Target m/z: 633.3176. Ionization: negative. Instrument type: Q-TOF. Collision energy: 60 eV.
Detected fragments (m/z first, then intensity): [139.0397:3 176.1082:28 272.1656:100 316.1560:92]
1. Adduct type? [2M-H]-
2. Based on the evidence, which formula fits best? C18H23NO4
3. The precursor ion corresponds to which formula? C36H45N2O8-
4. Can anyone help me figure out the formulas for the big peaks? 316.1560 C18H22NO4-, 272.1656 C17H22NO2-, 176.1082 C11H14NO-
5. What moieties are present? carboxylic acid, amide, benzene ring
6. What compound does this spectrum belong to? (1S,3R)-3-({3-[(cyclopropylmethoxy)methyl]phenyl}carbamoyl)cyclopentane-1-carboxylic acid
7. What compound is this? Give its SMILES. O=C(O)C1CCC(C(=O)Nc2cccc(COCC3CC3)c2)C1
